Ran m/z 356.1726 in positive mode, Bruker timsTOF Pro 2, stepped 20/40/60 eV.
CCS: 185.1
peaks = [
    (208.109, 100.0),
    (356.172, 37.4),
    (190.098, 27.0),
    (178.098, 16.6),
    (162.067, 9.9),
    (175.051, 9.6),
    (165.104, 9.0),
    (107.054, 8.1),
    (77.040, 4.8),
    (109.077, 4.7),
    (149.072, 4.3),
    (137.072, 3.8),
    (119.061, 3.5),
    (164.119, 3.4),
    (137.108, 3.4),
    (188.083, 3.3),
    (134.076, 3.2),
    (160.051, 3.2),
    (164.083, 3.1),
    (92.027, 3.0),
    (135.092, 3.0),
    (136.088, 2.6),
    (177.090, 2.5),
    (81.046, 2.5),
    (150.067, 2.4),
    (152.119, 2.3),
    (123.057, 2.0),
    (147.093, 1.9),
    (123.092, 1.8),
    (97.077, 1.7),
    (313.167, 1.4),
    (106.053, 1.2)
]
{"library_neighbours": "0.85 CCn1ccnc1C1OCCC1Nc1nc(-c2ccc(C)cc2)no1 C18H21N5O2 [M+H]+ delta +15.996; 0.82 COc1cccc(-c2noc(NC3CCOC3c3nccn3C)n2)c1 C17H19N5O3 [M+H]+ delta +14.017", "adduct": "[M+H]+", "formula": "C18H21N5O3", "precursor_ion": "C18H22N5O3+", "diagnostic_ions": "77.040 = phenyl", "groups": "methoxy, benzene ring, imidazole", "name": "N-[(2S,3S)-2-(1-ethyl-1H-imidazol-2-yl)oxolan-3-yl]-3-(3-methoxyphenyl)-1,2,4-oxadiazol-5-amine", "smiles": "CCn1ccnc1C1OCCC1Nc1nc(-c2cccc(OC)c2)no1"}
